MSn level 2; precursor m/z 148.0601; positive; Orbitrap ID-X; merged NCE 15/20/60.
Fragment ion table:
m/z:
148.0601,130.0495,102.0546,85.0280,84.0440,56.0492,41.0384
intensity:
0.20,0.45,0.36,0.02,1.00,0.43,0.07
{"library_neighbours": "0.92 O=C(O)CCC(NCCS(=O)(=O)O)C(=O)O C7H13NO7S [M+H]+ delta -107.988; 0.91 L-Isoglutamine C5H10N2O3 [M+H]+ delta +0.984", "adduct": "[M+H]+", "candidate_formulas": "C5H9NO4 (-2.3 ppm)", "formula": "C5H9NO4", "fragments": "130.0495 C5H8NO3+; 84.0440 C4H6NO+; 56.0492 C3H6N+", "neutral_losses": "H2O (water) to 130.0495", "np_class": "Amino acids and Peptides; Small peptides", "groups": "carboxylic acid; primary amine", "smiles": "NC(CCC(=O)O)C(=O)O", "name": "L-glutamic acid", "reported_from": "Caenorhabditis elegans, Pisum sativum, among others"}
